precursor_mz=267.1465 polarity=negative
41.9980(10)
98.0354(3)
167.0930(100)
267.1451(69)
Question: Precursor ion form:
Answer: [M-H]-
Question: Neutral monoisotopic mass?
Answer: 268.1535
Question: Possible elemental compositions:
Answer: C12H20N4O3 (+0.9 ppm), C10H22F2N4S (+1.7 ppm), C9H21FN4O4 (-3.4 ppm), C7H21ClN8O (+4.1 ppm)
Question: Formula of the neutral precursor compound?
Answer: C12H20N4O3
Question: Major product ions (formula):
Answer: 98.0354 C3H4N3O-; 41.9980 CNO-
Question: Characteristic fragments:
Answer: 41.9980 = cyanate
Question: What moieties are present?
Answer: carbamate; piperidine
Question: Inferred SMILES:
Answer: CC(C)(C)OC(=O)N1CCCC(c2n[nH]c(=O)[nH]2)C1
Question: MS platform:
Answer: Orbitrap ID-X
Question: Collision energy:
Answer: stepped or merged NCE 20/45/60
